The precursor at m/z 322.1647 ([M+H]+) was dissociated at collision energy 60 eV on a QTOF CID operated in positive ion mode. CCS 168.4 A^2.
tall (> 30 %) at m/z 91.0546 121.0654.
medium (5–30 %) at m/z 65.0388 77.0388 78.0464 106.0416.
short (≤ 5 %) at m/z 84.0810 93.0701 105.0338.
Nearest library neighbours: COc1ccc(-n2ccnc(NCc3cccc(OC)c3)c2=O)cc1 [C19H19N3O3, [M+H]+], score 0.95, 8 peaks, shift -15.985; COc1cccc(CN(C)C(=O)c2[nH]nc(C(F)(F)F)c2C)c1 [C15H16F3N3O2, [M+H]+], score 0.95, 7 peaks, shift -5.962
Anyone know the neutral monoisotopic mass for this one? 321.1576
Formulas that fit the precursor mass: C17H23NO5 (-0.6 ppm), C12H24ClF4N3 (-6.4 ppm), C15H22F3NO3 (+7.0 ppm); 27 CHNOPSFCl formulas within 10 ppm
MolecularFormula: C17H23NO5
MS2 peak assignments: 121.0654 C8H9O+; 106.0416 C7H6O+; 91.0546 C7H7+; 78.0464 C6H6+; 77.0388 C6H5+
Are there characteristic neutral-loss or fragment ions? 91.0546 = benzyl/tropylium; 84.0810 = tetrahydropyridinium (piperidine type); 77.0388 = phenyl
Structural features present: carboxylic acid, amide, methoxy, benzene ring, piperidine
Name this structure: (2R)-1-{2-[(3-methoxyphenyl)methoxy]propanoyl}piperidine-2-carboxylic acid
Translate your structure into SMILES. COc1cccc(COC(C)C(=O)N2CCCCC2C(=O)O)c1
